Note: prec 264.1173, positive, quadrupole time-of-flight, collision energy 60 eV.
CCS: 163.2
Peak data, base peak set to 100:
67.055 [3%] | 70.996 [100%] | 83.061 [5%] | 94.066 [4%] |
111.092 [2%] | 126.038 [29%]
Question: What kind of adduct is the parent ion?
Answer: [M+H]+
Question: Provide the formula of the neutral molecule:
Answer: C13H17N3OS
Question: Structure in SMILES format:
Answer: CCc1nc(Cc2nc(C3CCCC3)no2)cs1
